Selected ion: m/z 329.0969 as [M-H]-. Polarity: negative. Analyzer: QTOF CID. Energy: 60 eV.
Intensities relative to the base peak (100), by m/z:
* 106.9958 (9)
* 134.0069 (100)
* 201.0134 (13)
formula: C17H18N2O3S
rdbe: 10
smiles: O=C(c1ccc2ncsc2c1)N1C(C(=O)O)CC2CCCCC21
